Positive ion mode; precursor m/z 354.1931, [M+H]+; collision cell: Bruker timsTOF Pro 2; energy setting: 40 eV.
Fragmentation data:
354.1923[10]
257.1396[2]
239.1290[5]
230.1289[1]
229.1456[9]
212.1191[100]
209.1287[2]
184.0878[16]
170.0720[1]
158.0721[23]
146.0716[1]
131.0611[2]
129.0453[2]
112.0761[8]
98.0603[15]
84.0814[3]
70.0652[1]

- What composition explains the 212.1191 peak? C13H14N3+
- Seeing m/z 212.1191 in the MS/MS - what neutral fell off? C6H10N2O2
- Neutral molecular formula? C19H23N5O2
- Groups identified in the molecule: amide; lactam; aniline nitrogen; benzene ring; piperidine
- Connectivity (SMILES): O=C1CCCC(C(=O)NC2CCCN(c3cnc4ccccc4n3)C2)N1
